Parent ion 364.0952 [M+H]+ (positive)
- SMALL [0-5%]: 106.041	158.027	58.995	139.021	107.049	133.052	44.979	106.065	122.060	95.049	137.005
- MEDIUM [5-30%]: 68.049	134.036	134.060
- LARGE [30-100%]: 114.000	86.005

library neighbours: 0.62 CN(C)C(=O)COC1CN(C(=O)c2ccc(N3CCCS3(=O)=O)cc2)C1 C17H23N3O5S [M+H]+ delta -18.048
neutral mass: 363.0889
candidate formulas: C16H17N3O5S (-2.7 ppm), C22H15F2NS (-3.9 ppm), C24H13NO3 (-4.5 ppm), C12H18F5N3S2 (+4.7 ppm); 54 CHNOPSFCl formulas within 5 ppm
formula: C16H17N3O5S
fragments: 114.000 C4H4NOS+, 86.005 C3H4NS+, 68.049 C4H6N+
class: Organoheterocyclic compounds > Lactams > Beta lactams
name: cefadroxil
smiles: CC1=C(C(=O)O)N2C(=O)C(NC(=O)C(N)c3ccc(O)cc3)C2SC1
instrument: Orbitrap ID-X
collision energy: 60% (normalized)
